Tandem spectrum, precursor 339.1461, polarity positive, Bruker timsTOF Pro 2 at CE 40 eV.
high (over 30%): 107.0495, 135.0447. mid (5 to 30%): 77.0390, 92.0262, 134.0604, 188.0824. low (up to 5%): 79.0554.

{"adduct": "[M+H]+", "formula": "C18H18N4O3", "groups": "amide; methoxy; benzene ring", "smiles": "COc1ccc(-c2nc(CNC(=O)c3cccc(OC)c3)n[nH]2)cc1", "name": "3-methoxy-N-{[5-(4-methoxyphenyl)-1H-1,2,4-triazol-3-yl]methyl}benzamide"}
